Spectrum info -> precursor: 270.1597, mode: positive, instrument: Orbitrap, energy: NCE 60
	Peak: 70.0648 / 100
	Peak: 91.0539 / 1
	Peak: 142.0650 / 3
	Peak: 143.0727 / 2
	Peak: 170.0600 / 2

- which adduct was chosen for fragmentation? [M+H]+
- Elemental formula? C16H19N3O
- Can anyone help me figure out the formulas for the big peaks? 70.0648 C4H8N+
- Assigned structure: c1ccc2c(c1)CCC2Cc1nc(C2CCCN2)no1
